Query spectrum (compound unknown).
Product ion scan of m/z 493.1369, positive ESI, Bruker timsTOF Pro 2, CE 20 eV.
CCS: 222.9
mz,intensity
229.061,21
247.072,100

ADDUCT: [2M+H]+
FRAGMENTS: 247.072 C12H11N2O4+, 229.061 C12H9N2O3+
FORMULA: C12H10N2O4
GROUPS: carboxylic acid, benzene ring, pyrazole
SMILES: O=C(O)c1cc(-c2ccc3c(c2)OCCO3)[nH]n1
